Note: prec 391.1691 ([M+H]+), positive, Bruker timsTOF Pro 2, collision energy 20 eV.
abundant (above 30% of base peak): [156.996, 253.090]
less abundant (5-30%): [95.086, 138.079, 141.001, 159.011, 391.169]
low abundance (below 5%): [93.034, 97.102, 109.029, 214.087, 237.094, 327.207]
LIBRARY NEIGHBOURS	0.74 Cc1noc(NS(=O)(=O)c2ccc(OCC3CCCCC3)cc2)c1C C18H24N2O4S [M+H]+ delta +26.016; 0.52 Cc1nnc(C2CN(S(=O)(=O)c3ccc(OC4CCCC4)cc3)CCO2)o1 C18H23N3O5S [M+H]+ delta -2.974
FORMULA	C20H26N2O4S
SMILES	Cc1noc(C2CC2)c1NS(=O)(=O)c1ccc(OCC2CCCCC2)cc1
